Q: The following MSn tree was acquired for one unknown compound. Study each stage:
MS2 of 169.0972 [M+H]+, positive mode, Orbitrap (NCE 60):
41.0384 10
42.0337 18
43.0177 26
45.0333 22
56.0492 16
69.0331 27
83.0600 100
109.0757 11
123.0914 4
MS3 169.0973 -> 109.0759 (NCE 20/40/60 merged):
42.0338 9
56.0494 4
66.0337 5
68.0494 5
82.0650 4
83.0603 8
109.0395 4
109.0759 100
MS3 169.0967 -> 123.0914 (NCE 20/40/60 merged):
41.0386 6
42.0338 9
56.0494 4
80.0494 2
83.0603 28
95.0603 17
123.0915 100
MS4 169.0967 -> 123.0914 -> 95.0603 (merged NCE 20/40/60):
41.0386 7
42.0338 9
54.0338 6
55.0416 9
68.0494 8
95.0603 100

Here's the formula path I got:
C8H13N2O2+ -(C2H4O2)-> C6H9N2+
C8H13N2O2+ -(CH2O2)-> C7H11N2+ -(C2H4)-> C5H7N2+
Formula: C8H12N2O2
Smiles: Cc1ccn(CC(C)C(=O)O)n1
